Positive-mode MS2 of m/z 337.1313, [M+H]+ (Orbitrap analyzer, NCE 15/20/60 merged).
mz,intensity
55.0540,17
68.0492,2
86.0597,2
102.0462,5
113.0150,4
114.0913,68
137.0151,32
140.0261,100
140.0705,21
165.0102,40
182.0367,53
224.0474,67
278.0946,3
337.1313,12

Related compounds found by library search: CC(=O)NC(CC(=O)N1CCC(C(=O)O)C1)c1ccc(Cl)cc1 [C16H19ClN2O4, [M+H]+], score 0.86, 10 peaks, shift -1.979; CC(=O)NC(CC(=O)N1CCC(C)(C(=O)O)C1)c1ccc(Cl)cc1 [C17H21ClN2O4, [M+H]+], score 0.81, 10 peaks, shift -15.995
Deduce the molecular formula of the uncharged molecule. C17H21ClN2O3
What's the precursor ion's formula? C17H22ClN2O3+
Degrees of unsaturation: 8
What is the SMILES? CC(=O)NC(CC(=O)N1CCOCC12CC2)c1ccc(Cl)cc1
